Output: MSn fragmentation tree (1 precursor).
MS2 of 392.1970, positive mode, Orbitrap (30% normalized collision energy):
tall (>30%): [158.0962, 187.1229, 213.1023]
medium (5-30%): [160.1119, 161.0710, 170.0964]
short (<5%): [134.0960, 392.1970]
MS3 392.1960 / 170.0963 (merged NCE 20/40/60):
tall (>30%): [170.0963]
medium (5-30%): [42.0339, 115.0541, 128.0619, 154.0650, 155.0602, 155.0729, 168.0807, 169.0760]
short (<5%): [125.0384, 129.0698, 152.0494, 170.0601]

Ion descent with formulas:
C23H26N3O3+, minus C11H14N2O3 gives C12H12N+
Adduct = [M+H]+
Formula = C23H25N3O3
Name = ETHYL 2-(4-{[(1-METHYL-1,3,4,6-TETRAHYDRO-5H-AZEPINO[5,4,3-CD]INDOL-5-YL)CARBONYL]AMINO}PHENYL)ACETATE
Smiles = CCOC(=O)Cc1ccc(NC(=O)N2CCc3cn(C)c4cccc(c34)C2)cc1
